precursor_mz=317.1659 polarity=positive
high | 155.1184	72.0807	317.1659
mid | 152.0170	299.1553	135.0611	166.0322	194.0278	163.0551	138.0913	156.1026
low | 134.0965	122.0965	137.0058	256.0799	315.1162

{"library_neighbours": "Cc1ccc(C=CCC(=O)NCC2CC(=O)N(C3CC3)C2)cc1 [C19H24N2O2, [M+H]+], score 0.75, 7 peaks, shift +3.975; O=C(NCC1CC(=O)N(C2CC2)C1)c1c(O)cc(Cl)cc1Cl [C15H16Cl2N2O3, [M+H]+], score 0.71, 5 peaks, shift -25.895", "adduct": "[M+H]+", "neutral_mass": "316.1587", "formula": "C18H21FN2O2", "precursor_ion": "C18H22FN2O2+", "fragments": "299.1553 C18H20FN2O+, 163.0551 C10H8FO+, 155.1184 C8H15N2O+, 135.0611 C9H8F+, 72.0807 C4H10N+", "groups": "amide; lactam; benzene ring; aryl fluoride", "smiles": "O=C(CC=Cc1cccc(F)c1)NCC1CC(=O)N(C2CC2)C1", "instrument": "Bruker timsTOF Pro 2", "collision_energy": "20 eV", "ccs": "173.3"}
